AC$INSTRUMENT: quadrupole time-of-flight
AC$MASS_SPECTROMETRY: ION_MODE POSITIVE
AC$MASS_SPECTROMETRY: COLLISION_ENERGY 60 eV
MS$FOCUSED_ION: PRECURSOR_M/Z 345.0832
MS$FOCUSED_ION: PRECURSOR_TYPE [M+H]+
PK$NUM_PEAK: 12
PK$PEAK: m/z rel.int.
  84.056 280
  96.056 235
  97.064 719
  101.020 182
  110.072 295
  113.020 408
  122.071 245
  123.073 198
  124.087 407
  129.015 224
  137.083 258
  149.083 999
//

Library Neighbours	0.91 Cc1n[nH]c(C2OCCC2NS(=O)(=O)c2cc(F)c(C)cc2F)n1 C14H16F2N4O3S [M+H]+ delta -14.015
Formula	C13H14F2N4O3S
Smiles	Cc1n[nH]c(C2OCCC2NS(=O)(=O)c2ccc(F)cc2F)n1
